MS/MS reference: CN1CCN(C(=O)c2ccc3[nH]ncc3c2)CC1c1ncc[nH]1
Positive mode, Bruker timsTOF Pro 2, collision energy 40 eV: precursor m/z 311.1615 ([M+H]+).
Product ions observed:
69.0449  2% "C3H5N2+" / 117.0451  6% "C7H5N2+" / 145.0403  100% "C8H5N2O+" / 243.1240  7% "C13H15N4O+"
Collision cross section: 174.2
